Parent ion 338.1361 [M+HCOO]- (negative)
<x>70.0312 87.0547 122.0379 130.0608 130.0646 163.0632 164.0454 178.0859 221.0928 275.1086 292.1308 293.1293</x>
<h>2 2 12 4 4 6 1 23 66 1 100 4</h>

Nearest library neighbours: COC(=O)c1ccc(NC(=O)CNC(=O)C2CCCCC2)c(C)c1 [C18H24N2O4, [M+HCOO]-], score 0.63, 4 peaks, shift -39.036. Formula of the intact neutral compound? C14H19N3O4. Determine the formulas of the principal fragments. 292.1308 C14H18N3O4-, 221.0928 C11H13N2O3-, 178.0859 C10H12NO2-, 130.0646 C9H8N-, 130.0608 C4H8N3O2-, 122.0379 C5H4N3O-. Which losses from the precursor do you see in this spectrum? CH2O2 (formic acid from the adduct) to 292.1308. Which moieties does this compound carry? amide; methoxy; urea; benzene ring. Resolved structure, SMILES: COc1cccc2c1OCC(NC(=O)NCCC(N)=O)C2. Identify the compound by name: 3-{[(8-methoxy-3,4-dihydro-2H-1-benzopyran-3-yl)carbamoyl]amino}propanamide. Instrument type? Bruker timsTOF Pro 2. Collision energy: stepped 20/40/60 eV. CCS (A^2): 183.5.
